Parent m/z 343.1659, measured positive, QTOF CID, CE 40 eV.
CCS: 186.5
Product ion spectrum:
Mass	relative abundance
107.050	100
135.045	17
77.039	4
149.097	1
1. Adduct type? [M+H]+
2. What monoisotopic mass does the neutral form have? 342.1580
3. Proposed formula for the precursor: C19H23N2O4+
4. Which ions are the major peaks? 135.045 C8H7O2+, 107.050 C7H7O+, 77.039 C6H5+
5. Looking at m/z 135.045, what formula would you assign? C8H7O2+
6. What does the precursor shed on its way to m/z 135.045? C11H16N2O2
7. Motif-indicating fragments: 135.045 = methylenedioxybenzyl or methoxybenzoyl; 107.050 = hydroxybenzyl; 77.039 = phenyl
8. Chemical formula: C19H22N2O4
9. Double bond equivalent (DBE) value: 10
10. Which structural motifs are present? urea; benzene ring
11. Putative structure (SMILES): CC(C)Oc1ccc(CNC(=O)NCc2ccc3c(c2)OCO3)cc1
12. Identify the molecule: 3-[(1,3-dioxaindan-5-yl)methyl]-1-{[4-(propan-2-yloxy)phenyl]methyl}urea
